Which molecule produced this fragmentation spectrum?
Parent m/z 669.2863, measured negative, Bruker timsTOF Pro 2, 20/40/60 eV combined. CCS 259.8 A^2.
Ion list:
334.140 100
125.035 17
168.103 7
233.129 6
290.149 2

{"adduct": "[2M-H]-", "neutral_mass": "335.1481", "precursor_ion": "C32H41N6O10-", "fragments": "334.140 C16H20N3O5-; 168.103 C9H14NO2-; 125.035 C5H5N2O2-", "formula": "C16H21N3O5", "rdbe": "8", "groups": "carboxylic acid; amide; pyrrolidine; pyrimidine", "name": "1-[2-(3-methyl-2,4-dioxo-1,2,3,4-tetrahydropyrimidin-1-yl)acetyl]-octahydro-1H-indole-2-carboxylic acid", "smiles": "Cn1c(=O)ccn(CC(=O)N2C(C(=O)O)CC3CCCCC32)c1=O"}
